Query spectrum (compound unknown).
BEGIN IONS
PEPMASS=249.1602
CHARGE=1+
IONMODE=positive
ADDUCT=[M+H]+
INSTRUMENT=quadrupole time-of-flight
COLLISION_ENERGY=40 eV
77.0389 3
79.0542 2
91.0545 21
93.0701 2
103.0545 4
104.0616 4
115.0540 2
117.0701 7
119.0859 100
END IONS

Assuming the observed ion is [M+H]+, M is 249.1602 - 1.0073 = 248.1529 Da.
Against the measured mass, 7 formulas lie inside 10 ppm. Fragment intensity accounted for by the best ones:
C7H20N8S -1.0 ppm, 3%
C14H20N2O2 +1.8 ppm, 97%
C7H17FN8O +8.0 ppm, 83%
Scoring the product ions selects C14H20N2O2 (mass error +1.8 ppm, RDBE 6).
Can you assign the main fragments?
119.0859 C9H11+, loss of C5H10N2O2
117.0701 C9H9+, loss of C5H12N2O2
104.0616 C8H8+, loss of C6H13N2O2
103.0545 C8H7+, loss of C6H14N2O2
91.0545 C7H7+, loss of C7H14N2O2; benzyl/tropylium
Identification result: 4-[(2,6-dimethylphenyl)methyl]morpholine-2-carboxamide (C14H20N2O2) with SMILES C(c1c(C)cccc1C)N1CCOC(C(N)=O)C1.
